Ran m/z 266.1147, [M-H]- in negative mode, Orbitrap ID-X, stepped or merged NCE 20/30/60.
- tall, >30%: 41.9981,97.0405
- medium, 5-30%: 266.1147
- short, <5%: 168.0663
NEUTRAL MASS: 267.1219
PRECURSOR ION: C12H16N3O4-
FORMULA: C12H17N3O4
RDBE: 6
GROUPS: urea
SMILES: Cc1cc(NC(=O)NCC2CC3COCC3O2)on1
